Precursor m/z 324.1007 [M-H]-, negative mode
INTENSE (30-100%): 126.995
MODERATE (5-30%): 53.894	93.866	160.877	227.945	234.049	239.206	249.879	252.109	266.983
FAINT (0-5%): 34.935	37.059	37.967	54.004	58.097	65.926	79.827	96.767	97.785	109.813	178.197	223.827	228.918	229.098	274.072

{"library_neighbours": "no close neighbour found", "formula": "C16H20ClNO4", "groups": "carboxylic acid; amide; benzene ring; aryl chloride", "name": "2-{1-[2-(2-chlorophenoxy)acetyl]azepan-4-yl}acetic acid", "smiles": "c1(OCC(=O)N2CCCC(CC(=O)O)CC2)ccccc1Cl", "instrument": "Bruker timsTOF Pro 2", "collision_energy": "60 eV", "ccs": "185.4"}
